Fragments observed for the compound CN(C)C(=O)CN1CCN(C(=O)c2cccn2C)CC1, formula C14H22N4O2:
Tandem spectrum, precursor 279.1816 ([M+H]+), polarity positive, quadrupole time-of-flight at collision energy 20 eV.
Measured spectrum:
STRONG	108.045 / 198.124 / 206.130 / 279.182
MEDIUM	170.129
WEAK	125.072 / 151.087
Ion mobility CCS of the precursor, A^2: 170.7
